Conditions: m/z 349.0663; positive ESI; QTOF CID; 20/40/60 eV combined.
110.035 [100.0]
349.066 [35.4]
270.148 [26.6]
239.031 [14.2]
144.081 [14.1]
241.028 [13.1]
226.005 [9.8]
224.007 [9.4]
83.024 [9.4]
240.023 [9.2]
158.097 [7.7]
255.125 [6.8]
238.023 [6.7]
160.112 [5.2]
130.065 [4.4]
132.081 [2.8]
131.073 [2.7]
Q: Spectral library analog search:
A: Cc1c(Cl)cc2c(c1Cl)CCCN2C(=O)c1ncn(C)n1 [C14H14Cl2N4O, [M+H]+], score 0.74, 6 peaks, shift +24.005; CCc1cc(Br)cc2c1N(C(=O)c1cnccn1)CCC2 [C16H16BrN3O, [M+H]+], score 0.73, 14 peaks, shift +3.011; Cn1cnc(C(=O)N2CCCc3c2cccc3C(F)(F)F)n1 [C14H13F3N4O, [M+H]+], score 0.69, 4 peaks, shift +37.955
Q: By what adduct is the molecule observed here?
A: [M+H]+
Q: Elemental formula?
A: C15H17BrN4O
Q: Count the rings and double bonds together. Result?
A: 9
Q: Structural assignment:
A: CCc1cc(Br)cc2c1N(C(=O)c1ncn(C)n1)CCC2
Q: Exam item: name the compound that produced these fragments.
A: 6-bromo-8-ethyl-1-(1-methyl-1H-1,2,4-triazole-3-carbonyl)-1,2,3,4-tetrahydroquinoline
